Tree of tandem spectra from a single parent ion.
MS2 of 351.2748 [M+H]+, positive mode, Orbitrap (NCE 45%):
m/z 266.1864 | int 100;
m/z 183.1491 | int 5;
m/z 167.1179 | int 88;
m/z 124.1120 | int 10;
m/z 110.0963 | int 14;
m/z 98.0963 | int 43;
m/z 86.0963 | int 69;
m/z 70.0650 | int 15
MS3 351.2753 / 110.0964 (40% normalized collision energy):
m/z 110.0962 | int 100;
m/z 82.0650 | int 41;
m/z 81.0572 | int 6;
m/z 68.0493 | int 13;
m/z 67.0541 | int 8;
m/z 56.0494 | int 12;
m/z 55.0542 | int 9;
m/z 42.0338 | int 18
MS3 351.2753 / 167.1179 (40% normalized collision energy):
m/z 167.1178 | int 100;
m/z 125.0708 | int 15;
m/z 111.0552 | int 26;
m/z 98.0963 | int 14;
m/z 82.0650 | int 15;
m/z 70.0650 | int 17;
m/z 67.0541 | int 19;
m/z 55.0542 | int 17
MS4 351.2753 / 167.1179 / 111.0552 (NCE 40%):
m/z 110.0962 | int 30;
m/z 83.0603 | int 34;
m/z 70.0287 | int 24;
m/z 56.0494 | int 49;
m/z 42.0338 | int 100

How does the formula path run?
C19H35N4O2+, minus C12H23N3O2 gives C7H12N+
C19H35N4O2+, minus C10H20N2O gives C9H15N2O+, minus C4H8 gives C5H7N2O+
Formula	C19H34N4O2
Smiles	CN1C2CCC1CN(C(=O)C(=O)NCC(C)(C)N1CCCCC1)CC2
